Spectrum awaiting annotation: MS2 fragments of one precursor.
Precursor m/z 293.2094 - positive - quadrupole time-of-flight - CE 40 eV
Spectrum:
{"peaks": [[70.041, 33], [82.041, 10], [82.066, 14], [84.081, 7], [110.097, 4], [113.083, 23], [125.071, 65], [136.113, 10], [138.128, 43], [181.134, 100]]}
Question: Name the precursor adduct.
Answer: [M+H]+
Question: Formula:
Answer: C14H24N6O
Question: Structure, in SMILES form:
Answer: C=C(C)CN1CCC(NC(=O)N(C)Cc2nnc[nH]2)CC1
